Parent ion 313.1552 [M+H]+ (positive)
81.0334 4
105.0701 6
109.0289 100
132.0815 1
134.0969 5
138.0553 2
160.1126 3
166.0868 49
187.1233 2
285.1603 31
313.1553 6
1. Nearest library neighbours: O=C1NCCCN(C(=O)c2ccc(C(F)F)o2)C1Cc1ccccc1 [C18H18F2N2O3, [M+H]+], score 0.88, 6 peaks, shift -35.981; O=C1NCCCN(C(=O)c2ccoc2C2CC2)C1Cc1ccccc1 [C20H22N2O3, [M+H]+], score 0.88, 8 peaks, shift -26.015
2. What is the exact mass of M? 312.1474
3. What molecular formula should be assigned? C18H20N2O3
4. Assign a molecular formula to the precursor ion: C18H21N2O3+
5. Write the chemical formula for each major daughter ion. 285.1603 C17H21N2O2+, 166.0868 C9H12NO2+, 109.0289 C6H5O2+
6. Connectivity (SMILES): Cc1cc(C(=O)N2CCCNC(=O)C2Cc2ccccc2)co1
7. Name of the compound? 3-benzyl-4-(5-methylfuran-3-carbonyl)-1,4-diazepan-2-one
8. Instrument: Bruker timsTOF Pro 2
9. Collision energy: 20/40/60 eV combined
10. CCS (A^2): 170.2
